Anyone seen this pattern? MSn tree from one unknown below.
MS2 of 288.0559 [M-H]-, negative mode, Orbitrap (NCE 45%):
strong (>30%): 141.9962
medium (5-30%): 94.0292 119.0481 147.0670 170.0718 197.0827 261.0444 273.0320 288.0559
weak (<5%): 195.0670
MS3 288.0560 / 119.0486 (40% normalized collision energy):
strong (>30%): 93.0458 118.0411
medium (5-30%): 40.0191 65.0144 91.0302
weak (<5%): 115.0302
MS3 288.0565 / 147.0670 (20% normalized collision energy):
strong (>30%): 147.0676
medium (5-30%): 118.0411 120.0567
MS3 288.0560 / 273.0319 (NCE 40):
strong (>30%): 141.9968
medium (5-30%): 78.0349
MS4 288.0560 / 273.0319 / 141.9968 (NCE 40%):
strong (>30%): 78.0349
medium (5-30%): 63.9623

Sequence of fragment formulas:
C12H10N5O2S-, minus C6H5N2O2S gives C6H5N3-
C12H10N5O2S-, minus C5H3NO2S gives C7H7N4-
C12H10N5O2S-, minus CH3 gives C11H7N5O2S-, minus C6H3N4 gives C5H4NO2S-
formula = C12H11N5O2S
smiles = Cc1cnn2cc(NS(=O)(=O)c3cccnc3)cnc12
